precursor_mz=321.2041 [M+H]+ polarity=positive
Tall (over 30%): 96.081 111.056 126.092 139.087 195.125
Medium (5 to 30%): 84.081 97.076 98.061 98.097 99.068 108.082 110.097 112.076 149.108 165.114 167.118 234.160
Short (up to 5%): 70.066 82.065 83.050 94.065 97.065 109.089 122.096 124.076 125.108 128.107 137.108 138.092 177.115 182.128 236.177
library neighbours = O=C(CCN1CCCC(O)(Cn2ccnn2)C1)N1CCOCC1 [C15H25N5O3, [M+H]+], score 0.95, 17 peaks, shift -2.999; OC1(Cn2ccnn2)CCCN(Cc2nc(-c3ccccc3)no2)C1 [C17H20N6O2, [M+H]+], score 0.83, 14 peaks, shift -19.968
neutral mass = 320.1961
formula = C15H24N6O2
fragments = 195.125 C9H15N4O+, 139.087 C7H11N2O+, 126.092 C7H12NO+, 111.056 C5H7N2O+, 96.081 C6H10N+
smiles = C(CC(=O)N(C)CCC#N)N1CCCC(O)(Cn2ccnn2)C1
instrument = Bruker timsTOF Pro 2
collision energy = 40 eV
ccs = 167.3
